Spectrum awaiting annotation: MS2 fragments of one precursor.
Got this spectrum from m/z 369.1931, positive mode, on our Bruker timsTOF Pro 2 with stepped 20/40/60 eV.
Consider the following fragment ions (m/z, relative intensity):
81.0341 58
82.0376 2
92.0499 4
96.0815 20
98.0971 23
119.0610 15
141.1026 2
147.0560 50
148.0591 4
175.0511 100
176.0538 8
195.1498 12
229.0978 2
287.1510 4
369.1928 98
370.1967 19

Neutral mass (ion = [M+H]+): 369.1931 - 1.0073 = 368.1858 Da.
The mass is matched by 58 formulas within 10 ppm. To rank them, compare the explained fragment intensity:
C13H24N10OS +0.8 ppm, 92%
C17H25FN4O4 -0.4 ppm, 91%
C20H24N4O3 +2.7 ppm, 91%
C14H25N8O2P +5.5 ppm, 91%
C17H28N4O3S -6.5 ppm, 91%
Equal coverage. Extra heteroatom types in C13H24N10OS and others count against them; C20H24N4O3 stands (+2.7 ppm, RDBE 11).
Interpreting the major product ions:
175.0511 C9H7N2O2+, loss of C11H18N2O
147.0560 C8H7N2O+, loss of C12H18N2O2
98.0971 C6H12N+, loss of C14H13N3O3
96.0815 C6H10N+, loss of C14H15N3O3
81.0341 C5H5O+, loss of C15H20N4O2
Substructures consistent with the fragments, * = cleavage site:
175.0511 *C(=O)c1ccc2[nH]c(=O)n(C)c2c1
147.0560 *c1ccc2[nH]c(=O)n(C)c2c1
98.0971 *C1CCN(C)CC1
96.0815 *C1CCN(C)CC1
The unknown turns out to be N-[(furan-2-yl)methyl]-3-methyl-N-(1-methylpiperidin-4-yl)-2-oxo-2,3-dihydro-1H-1,3-benzodiazole-5-carboxamide; its formula is C20H24N4O3 and its SMILES is CN1CCC(N(Cc2ccco2)C(=O)c2ccc3[nH]c(=O)n(C)c3c2)CC1.
